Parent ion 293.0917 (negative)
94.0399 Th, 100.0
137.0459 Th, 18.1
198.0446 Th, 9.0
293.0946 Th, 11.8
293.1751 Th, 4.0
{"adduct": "[M-H]-", "formula": "C12H15ClN6O", "fragments": "198.0446 C8H9ClN3O-; 137.0459 C5H5N4O-; 94.0399 C4H4N3-", "groups": "amide, pyrimidine, aryl chloride", "name": "5-chloro-2-(propan-2-yl)-N-[1-(1H-1,2,4-triazol-3-yl)ethyl]pyrimidine-4-carboxamide", "smiles": "CC(C)c1ncc(Cl)c(C(=O)NC(C)c2nc[nH]n2)n1", "instrument": "Bruker timsTOF Pro 2", "collision_energy": "20 eV", "ccs": "175.6"}
